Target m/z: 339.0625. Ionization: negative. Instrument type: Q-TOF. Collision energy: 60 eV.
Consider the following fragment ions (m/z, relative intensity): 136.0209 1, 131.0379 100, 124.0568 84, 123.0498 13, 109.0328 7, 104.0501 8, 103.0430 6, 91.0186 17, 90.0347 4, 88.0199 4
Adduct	[M-H]-
Formula	C15H14F2N2O3S
Groups	amide, aniline nitrogen, sulfonamide, benzene ring, aryl fluoride
Smiles	CC(=O)Nc1cc(S(=O)(=O)Nc2ccc(C)c(F)c2)ccc1F
